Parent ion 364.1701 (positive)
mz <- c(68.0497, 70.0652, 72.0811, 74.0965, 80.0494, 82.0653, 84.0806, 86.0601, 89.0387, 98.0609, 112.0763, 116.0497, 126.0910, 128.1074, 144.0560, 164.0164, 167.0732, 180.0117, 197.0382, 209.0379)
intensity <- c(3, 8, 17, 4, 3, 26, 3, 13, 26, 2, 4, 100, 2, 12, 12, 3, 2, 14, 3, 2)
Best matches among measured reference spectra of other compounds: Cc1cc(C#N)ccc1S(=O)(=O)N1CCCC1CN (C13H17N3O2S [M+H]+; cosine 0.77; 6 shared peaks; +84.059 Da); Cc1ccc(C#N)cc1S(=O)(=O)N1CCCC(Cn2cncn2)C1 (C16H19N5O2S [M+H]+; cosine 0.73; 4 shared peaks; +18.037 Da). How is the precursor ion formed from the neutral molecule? [M+H]+. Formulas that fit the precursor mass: C18H25N3O3S (+3.2 ppm), C16H27FNO5P (+4.8 ppm), C16H24F3N3OS (+9.9 ppm); 63 CHNOPSFCl formulas within 10 ppm. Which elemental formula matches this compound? C18H25N3O3S. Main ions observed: 180.0117 C8H6NO2S+, 116.0497 C8H6N+, 89.0387 C7H5+, 82.0653 C5H8N+, 72.0811 C4H10N+. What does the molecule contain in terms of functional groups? amide, nitrile, sulfonamide, benzene ring, piperidine. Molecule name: 1-(2-cyano-3-methylbenzenesulfonyl)-N-methyl-N-(propan-2-yl)piperidine-4-carboxamide. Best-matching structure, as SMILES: Cc1cccc(S(=O)(=O)N2CCC(C(=O)N(C)C(C)C)CC2)c1C#N. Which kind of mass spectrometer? Bruker timsTOF Pro 2. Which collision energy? 60 eV. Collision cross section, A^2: 185.1.
